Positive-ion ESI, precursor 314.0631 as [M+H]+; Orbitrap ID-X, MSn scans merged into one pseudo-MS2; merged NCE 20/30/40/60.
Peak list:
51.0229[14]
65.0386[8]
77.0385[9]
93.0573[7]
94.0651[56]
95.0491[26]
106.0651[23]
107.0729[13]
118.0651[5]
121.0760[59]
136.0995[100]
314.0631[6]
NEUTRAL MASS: 313.0555
PRECURSOR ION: C12H16N3O3S2+
FRAGMENTS: 136.0995 C8H12N2+; 121.0760 C7H9N2+; 107.0729 C7H9N+; 106.0651 C7H8N+; 94.0651 C6H8N+
DIAGNOSTIC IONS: 77.0385 = phenyl
FORMULA: C12H15N3O3S2
RDBE: 7
GROUPS: methoxy, aniline nitrogen, sulfonamide, benzene ring
SMILES: COc1cc(S(=O)(=O)Nc2ccccc2N(C)C)sn1
